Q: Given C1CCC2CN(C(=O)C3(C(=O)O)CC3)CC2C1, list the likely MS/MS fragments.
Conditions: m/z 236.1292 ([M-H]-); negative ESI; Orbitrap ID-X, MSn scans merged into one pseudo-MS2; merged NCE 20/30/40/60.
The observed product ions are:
30-100%: 236.129
5-30%: 190.123,192.139
0-5%: 52.019,61.988,110.061,122.098,224.129
